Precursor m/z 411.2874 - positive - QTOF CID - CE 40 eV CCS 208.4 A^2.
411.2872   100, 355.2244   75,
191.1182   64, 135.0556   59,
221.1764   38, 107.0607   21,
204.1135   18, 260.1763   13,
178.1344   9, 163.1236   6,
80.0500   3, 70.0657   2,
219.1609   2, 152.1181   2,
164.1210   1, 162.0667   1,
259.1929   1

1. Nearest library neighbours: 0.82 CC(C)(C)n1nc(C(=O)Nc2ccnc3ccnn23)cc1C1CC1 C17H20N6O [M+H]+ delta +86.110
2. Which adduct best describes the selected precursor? [M+H]+
3. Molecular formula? C23H34N6O
4. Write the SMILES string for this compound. CCC(C)n1ncc(C(=O)N2CCN(c3cc(C)nc(C(C)C)n3)CC2)c1C1CC1
